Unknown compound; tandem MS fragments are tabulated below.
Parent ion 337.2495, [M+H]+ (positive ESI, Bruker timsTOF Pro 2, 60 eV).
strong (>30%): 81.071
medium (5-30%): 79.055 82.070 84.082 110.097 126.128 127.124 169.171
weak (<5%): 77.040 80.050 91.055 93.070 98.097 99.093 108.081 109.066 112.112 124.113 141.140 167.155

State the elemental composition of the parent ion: C19H33N2O3+
Determine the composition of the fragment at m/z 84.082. C5H10N+
Molecular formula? C19H32N2O3
Proposed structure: COC(=O)C1CCC(C(=O)N2CCC3CCC(C2)N3C(C)C)CC1
